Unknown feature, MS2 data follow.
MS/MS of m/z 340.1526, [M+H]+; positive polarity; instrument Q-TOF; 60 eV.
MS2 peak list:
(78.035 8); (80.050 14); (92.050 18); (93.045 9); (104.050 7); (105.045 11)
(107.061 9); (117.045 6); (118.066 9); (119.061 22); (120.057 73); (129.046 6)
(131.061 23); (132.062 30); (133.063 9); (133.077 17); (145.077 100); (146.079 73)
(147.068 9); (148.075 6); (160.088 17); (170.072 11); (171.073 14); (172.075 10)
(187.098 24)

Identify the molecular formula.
C16H17N7O2
Which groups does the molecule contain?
aniline nitrogen, nitro, pyridine, pyrazole
Enter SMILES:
Cc1cc2c(N3CC(Nc4ncc([N+](=O)[O-])cc4C)C3)nccn2n1
Known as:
3-methyl-N-(1-{2-methylpyrazolo[1,5-a]pyrazin-4-yl}azetidin-3-yl)-5-nitropyridin-2-amine
